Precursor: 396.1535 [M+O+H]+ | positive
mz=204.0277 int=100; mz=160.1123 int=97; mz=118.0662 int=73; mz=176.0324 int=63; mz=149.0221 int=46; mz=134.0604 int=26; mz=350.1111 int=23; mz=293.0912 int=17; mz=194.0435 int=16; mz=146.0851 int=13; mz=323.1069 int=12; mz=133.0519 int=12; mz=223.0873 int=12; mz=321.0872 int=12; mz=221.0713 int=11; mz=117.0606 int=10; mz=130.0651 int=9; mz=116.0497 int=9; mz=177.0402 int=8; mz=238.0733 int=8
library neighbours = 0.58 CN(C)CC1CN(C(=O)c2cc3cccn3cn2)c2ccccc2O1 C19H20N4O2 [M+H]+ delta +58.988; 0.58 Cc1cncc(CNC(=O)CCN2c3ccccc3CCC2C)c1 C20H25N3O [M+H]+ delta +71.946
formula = C19H20F3N3O2
precursor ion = C19H21F3N3O3+
smiles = CCCN1Cc2cccc(NC(=O)c3ccnc(OCC(F)(F)F)c3)c2C1
instrument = Bruker timsTOF Pro 2
collision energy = 60 eV
ccs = 196.9
